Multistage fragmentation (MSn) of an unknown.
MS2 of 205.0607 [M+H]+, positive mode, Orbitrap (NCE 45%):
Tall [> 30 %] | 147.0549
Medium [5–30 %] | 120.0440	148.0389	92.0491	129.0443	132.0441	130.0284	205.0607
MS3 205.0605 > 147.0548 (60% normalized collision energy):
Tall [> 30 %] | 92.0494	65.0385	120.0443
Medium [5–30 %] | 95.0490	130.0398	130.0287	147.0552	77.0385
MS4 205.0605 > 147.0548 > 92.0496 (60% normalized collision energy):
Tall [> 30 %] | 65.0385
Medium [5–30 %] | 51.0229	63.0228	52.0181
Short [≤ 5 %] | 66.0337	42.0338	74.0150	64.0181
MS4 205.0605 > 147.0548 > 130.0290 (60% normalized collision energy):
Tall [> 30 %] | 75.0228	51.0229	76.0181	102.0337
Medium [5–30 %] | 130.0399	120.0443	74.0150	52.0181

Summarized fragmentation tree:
C10H9N2O3+ -(C2H2O2)-> C8H7N2O+ -(C2HNO)-> C6H6N+
C10H9N2O3+ -(C2H2O2)-> C8H7N2O+ -(H3N)-> C8H4NO+
formula: C10H8N2O3
class: Organoheterocyclic compounds > Diazanaphthalenes
smiles: O=C(O)Cn1cnc2ccccc2c1=O
